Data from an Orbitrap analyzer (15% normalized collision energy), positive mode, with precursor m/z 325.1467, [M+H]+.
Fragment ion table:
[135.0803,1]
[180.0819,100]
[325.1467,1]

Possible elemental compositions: C18H17FN4O (+2.4 ppm), C10H24N6O2S2 (-2.4 ppm), C10H21F5N4S (-4.0 ppm), C10H21FN6O3S (+4.4 ppm), C12H19F3N4O3 (-4.6 ppm); 24 CHNOPSFCl formulas within 5 ppm. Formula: C18H17FN4O. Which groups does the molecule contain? amide; benzene ring; aryl fluoride. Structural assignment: Cc1cccc(C(=O)NCCn2cc(-c3ccccc3)nn2)c1F.
